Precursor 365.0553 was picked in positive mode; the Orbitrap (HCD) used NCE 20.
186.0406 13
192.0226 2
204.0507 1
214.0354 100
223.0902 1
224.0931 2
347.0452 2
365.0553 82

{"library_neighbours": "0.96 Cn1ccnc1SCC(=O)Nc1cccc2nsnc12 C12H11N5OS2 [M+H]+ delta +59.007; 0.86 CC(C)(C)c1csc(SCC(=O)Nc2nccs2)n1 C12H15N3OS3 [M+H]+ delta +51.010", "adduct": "[M+H]+", "formula": "C15H16N4OS3", "smiles": "CC(C)(C)c1csc(SCC(=O)Nc2cccc3nsnc23)n1", "name": "N-(2,1,3-benzothiadiazol-4-yl)-2-[(4-tert-butyl-1,3-thiazol-2-yl)sulfanyl]acetamide"}
